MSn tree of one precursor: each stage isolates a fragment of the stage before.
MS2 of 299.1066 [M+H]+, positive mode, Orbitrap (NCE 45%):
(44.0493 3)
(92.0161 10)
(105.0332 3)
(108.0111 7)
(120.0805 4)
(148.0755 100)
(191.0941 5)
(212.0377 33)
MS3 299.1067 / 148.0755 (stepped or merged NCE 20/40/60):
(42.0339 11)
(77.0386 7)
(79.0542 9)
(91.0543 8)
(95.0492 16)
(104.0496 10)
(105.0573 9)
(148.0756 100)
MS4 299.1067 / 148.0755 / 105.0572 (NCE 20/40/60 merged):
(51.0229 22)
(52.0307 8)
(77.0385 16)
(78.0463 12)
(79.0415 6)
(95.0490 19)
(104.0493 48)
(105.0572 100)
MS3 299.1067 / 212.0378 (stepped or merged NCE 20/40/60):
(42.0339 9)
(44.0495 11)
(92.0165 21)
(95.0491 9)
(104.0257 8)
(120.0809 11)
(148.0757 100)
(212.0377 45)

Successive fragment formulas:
C13H19N2O4S+, minus C4H9NO3S gives C9H10NO+, minus C2H3O gives C7H7N+
C13H19N2O4S+, minus C4H9NO gives C9H10NO3S+
{"formula": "C13H18N2O4S", "smiles": "CN(C)S(=O)(=O)c1ccc(C(=O)N2CC(CO)C2)cc1"}
